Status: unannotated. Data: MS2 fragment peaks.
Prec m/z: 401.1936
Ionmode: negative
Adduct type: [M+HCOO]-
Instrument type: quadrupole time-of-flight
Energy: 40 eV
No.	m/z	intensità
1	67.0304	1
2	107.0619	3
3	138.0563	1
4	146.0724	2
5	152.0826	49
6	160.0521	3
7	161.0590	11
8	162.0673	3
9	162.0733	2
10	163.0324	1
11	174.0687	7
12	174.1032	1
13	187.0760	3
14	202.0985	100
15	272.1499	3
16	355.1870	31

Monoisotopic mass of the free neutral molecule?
356.1961
Composition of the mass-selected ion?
C19H25N6O4-
Main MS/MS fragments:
355.1870 C18H23N6O2-; 202.0985 C11H12N3O-; 174.0687 C9H8N3O-; 152.0826 C7H10N3O-
What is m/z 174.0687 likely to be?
C9H8N3O-
Losses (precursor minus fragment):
CH2O2 (formic acid from the adduct) to 355.1870
So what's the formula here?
C18H24N6O2
How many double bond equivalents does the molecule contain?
10
Which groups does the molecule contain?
amide; lactam; pyrazole
Deduced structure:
CCCn1cc(C(=O)NC2CC(=O)N(C3CC3)C2c2ccnn2C)cn1
